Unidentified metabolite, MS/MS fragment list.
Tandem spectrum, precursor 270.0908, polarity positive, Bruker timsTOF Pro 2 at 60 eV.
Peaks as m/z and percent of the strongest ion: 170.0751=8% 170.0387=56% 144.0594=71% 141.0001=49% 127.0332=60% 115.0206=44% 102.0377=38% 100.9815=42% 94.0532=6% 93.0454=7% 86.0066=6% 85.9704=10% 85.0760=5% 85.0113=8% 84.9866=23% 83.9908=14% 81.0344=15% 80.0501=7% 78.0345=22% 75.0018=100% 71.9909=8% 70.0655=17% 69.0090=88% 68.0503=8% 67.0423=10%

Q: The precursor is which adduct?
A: [M+H]+
Q: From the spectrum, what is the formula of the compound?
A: C11H15N3O3S
Q: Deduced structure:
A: CCCc1nnc(NC(=O)C2CCC2C(=O)O)s1
